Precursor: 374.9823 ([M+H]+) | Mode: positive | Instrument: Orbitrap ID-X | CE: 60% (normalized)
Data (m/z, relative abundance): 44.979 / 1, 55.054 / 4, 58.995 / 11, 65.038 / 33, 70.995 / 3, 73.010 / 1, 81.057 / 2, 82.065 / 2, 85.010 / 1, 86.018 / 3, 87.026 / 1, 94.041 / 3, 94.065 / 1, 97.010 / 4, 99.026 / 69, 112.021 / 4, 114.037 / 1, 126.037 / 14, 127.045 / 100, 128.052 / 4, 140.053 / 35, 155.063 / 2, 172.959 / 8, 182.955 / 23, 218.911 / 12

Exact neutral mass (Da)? 373.9758
Q: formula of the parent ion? C13H16BrN2O2S2+
Annotate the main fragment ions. 218.911 C6H4BrO2S+; 140.053 C7H10NS+; 128.052 C6H10NS+; 127.045 C6H9NS+; 126.037 C6H8NS+; 112.021 C5H6NS+; 99.026 C5H7S+; 97.010 C5H5S+
Label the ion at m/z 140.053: C7H10NS+
Mass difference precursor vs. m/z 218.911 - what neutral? C7H12N2S
Which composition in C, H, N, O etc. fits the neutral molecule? C13H15BrN2O2S2
Total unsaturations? 7
Identify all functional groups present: sulfonamide; benzene ring; thiazole; aryl bromide
Resolved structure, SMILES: c1(S(=O)(=O)NCCc2sc(C)nc2C)ccc(Br)cc1
